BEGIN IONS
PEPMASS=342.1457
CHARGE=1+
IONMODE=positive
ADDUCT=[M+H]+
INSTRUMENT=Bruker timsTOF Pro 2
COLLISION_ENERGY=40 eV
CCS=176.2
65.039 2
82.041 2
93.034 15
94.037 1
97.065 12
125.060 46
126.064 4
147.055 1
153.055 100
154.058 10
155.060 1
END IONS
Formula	C18H19N3O4
Smiles	COC(=O)c1oc(CN(C)Cc2nc3ccccc3c(=O)[nH]2)cc1C
